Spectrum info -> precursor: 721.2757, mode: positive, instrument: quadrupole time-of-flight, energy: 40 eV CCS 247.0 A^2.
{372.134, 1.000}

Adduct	[2M+Na]+
Formula	C17H20FN3O4
Precursor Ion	C34H40F2N6NaO8+
